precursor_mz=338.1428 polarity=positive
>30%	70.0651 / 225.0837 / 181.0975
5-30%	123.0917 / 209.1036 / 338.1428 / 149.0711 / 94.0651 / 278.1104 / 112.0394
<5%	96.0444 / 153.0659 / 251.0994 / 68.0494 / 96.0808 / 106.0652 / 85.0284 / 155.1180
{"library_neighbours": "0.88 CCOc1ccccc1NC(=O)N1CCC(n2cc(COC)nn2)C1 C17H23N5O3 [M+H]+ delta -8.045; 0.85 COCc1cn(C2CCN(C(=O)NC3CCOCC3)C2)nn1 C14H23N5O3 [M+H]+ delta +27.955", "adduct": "[M+H]+", "formula": "C15H17F2N5O2", "precursor_ion": "C15H18F2N5O2+", "fragments": "225.0837 C11H11F2N2O+; 209.1036 C9H13N4O2+; 70.0651 C4H8N+", "rdbe": "9", "groups": "methoxy; urea; benzene ring; pyrrolidine; aryl fluoride", "smiles": "COCc1cn(C2CCN(C(=O)Nc3c(F)cccc3F)C2)nn1", "instrument": "Orbitrap ID-X", "collision_energy": "NCE 15"}
